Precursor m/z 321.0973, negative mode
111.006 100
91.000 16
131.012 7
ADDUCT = [M-H]-
FORMULA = C15H13F3N4O
SMILES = O=C(Nc1cncnc1N1CCCC1)c1cc(F)c(F)cc1F
INSTRUMENT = Bruker timsTOF Pro 2
COLLISION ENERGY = 60 eV
CCS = 170.3
